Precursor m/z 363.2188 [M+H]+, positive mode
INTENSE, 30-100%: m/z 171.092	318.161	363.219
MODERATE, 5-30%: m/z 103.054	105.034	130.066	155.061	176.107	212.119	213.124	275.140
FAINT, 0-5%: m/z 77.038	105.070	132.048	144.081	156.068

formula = C22H26N4O
neutral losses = C2H7N (dimethylamine or ethylamine) to 318.161
diagnostic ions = 105.034 = benzoyl; 77.038 = phenyl
smiles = CC(NCc1cccc(-c2cnn(C)c2)c1)c1ccc(C(=O)N(C)C)cc1
instrument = Bruker timsTOF Pro 2
collision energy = 20/40/60 eV combined
ccs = 185.8
